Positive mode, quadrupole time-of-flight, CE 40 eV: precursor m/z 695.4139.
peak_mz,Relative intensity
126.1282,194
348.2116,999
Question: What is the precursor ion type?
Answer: [2M+H]+
Question: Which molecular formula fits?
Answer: C19H29N3OS
Question: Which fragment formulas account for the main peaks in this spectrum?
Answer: 348.2116 C19H30N3OS+, 126.1282 C8H16N+
Question: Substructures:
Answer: amide, tertiary amine, aniline nitrogen, thioether, benzene ring, piperidine
Question: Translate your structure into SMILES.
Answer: CC(C)N1CCC(Nc2cccc(C(=O)N3CCSCC3)c2)CC1
Question: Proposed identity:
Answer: 1-(propan-2-yl)-N-[3-(thiomorpholine-4-carbonyl)phenyl]piperidin-4-amine
